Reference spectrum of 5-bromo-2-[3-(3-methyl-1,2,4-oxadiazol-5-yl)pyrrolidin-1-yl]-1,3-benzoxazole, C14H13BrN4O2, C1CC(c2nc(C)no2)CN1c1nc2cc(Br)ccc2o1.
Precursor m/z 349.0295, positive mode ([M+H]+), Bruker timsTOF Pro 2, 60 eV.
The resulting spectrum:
134.048 35
142.950 72
154.949 27
167.945 80
168.069 64
169.053 62
169.076 62
170.945 34
185.071 34
195.940 39
196.064 53
197.956 55
212.967 40
224.967 100
247.971 77
274.982 56
CCS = 173.3
